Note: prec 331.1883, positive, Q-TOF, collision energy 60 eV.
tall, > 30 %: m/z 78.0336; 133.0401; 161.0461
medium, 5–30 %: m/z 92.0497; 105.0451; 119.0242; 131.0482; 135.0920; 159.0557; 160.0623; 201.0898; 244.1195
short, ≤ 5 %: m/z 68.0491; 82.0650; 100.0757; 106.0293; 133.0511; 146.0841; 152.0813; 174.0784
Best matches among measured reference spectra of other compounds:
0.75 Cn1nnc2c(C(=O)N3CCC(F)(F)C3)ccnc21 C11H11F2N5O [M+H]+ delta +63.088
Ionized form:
[M+H]+
So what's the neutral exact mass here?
330.1804
Which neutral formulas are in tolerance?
C16H22N6O2 (+1.8 ppm), C21H27FS (-2.2 ppm), C13H28F2N2O3S (+6.5 ppm), C24H23F (+8.0 ppm), C16H24F6 (+8.5 ppm); 38 CHNOPSFCl formulas within 10 ppm
Top-ranked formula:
C16H22N6O2
Peaks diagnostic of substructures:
100.0757 = methylene-morpholinium
Q: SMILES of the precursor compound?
Cn1nnc2c(C(=O)N3CCCC3CN3CCOCC3)ccnc21
